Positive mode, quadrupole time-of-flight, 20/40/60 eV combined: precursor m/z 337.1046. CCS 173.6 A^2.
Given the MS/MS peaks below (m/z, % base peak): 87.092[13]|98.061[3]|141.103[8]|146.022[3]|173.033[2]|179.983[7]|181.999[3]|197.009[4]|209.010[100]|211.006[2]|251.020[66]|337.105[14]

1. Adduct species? [M+H]+
2. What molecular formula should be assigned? C13H16ClF3N4O
3. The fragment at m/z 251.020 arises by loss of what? C4H10N2
4. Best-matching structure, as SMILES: O=C(CCNc1ncc(C(F)(F)F)cc1Cl)N1CCNCC1
5. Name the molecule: 3-{[3-chloro-5-(trifluoromethyl)pyridin-2-yl]amino}-1-(piperazin-1-yl)propan-1-one
